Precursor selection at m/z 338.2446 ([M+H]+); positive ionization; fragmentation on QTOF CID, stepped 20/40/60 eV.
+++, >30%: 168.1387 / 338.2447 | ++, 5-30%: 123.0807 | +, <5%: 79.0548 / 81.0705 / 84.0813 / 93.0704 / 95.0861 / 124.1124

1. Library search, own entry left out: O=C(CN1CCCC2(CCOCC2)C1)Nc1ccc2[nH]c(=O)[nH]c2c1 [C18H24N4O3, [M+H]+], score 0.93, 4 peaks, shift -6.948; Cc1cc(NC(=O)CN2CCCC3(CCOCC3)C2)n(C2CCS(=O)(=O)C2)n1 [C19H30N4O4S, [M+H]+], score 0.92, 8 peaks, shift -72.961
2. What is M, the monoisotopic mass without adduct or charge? 337.2365
3. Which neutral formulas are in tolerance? C18H31N3O3 (+2.3 ppm), C16H33F2N3S (+3.0 ppm), C13H29F2N7O (-8.4 ppm); 16 CHNOPSFCl formulas within 10 ppm
4. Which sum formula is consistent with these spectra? C18H31N3O3
5. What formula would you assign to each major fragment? 168.1387 C10H18NO+, 123.0807 C8H11O+
6. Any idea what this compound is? N-[1-(2-{9-oxa-2-azaspiro[5.5]undecan-2-yl}acetyl)piperidin-3-yl]acetamide
7. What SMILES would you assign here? CC(=O)NC1CCCN(C(=O)CN2CCCC3(CCOCC3)C2)C1
